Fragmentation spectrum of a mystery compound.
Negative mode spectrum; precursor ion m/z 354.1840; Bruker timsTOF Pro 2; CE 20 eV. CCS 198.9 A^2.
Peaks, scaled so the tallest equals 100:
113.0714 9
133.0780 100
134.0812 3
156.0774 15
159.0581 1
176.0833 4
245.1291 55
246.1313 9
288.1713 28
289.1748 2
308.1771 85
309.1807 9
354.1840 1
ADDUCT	[M+HCOO]-
FORMULA	C16H24FN3O2
SMILES	C(=O)(NCCF)C(C)NC(=O)NCC(C)c1cccc(C)c1
